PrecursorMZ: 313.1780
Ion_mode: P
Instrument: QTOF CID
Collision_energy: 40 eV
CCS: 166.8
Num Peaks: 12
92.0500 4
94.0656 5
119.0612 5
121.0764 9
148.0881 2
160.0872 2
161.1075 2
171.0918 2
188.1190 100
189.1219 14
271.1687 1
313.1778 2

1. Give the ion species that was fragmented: [M+H]+
2. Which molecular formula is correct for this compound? C16H20N6O
3. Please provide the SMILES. CC(=O)Nc1ccn(C2CCN(c3ccnc(C4CC4)n3)C2)n1
